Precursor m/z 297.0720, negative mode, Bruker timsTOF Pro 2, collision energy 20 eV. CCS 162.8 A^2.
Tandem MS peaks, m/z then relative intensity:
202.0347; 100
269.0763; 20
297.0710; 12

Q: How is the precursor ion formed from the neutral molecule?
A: [M-H]-
Q: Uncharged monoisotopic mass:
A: 298.0787
Q: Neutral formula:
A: C13H15FN2O3S
Q: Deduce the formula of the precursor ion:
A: C13H14FN2O3S-
Q: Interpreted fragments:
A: 269.0763 C12H14FN2O2S-, 202.0347 C8H9FNO2S-
Q: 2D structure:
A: Cc1cc(S(=O)(=O)NCCc2cnoc2)cc(C)c1F
Q: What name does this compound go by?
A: 4-fluoro-3,5-dimethyl-N-[2-(1,2-oxazol-4-yl)ethyl]benzene-1-sulfonamide
